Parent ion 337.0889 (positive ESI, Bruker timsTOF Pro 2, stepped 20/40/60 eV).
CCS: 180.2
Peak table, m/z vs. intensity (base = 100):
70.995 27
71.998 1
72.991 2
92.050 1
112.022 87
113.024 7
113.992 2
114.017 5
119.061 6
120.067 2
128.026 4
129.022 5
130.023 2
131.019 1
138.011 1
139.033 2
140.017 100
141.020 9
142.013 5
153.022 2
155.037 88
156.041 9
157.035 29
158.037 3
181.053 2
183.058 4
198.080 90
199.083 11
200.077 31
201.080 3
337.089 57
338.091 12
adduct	[M+H]+
formula	C15H17ClN4OS
groups	amide, aniline nitrogen, pyridine, piperazine, thiazole, aryl chloride
smiles	Cc1nc(CC(=O)N2CCN(c3ncccc3Cl)CC2)cs1
